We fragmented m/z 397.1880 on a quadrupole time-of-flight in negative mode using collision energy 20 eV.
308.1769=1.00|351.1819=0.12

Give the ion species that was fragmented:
[M+HCOO]-
What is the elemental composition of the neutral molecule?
C20H24N4O2
What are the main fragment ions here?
351.1819 C20H23N4O2-, 308.1769 C19H22N3O-
What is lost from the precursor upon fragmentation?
CH2O2 (formic acid from the adduct) to 351.1819
Write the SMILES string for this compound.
c1ccc(-c2ccc(C(C)NC(=O)C3CCCN(C(N)=O)C3)cc2)cn1
